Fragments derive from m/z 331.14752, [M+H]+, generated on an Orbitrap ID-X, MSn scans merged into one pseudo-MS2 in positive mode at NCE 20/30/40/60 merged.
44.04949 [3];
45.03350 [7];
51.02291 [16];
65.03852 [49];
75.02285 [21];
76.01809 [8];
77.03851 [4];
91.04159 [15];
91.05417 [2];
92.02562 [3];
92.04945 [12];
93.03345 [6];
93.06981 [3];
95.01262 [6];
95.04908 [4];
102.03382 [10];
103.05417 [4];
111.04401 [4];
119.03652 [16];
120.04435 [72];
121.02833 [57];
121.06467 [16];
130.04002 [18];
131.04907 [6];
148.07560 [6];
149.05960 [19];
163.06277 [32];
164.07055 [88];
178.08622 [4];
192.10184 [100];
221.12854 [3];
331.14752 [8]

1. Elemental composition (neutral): C18H22N2O2S
2. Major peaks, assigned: 192.10184 C11H14NO2+, 164.07055 C9H10NO2+, 120.04435 C7H6NO+
3. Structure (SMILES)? CCOc1ccccc1C(=O)NCCN1CCc2sccc2C1
